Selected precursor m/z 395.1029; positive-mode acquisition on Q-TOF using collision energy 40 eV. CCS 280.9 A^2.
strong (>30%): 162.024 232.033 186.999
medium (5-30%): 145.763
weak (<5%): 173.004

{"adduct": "[M+H]+", "candidate_formulas": "C14H25Cl2FO7 (-1.3 ppm), C18H20Cl2N4O2 (-1.8 ppm), C12H19F5N4OS2 (+9.1 ppm); 196 CHNOPSFCl formulas within 10 ppm", "formula": "C18H20Cl2N4O2", "precursor_ion": "C18H21Cl2N4O2+", "fragments": "162.024 C10H7Cl+", "groups": "urea, benzene ring, morpholine, pyrazole, aryl chloride", "smiles": "O=C(Nc1cnn(CC2CC2)c1)N1CCOC(c2ccc(Cl)c(Cl)c2)C1", "name": "N-[1-(cyclopropylmethyl)-1H-pyrazol-4-yl]-2-(3,4-dichlorophenyl)morpholine-4-carboxamide"}
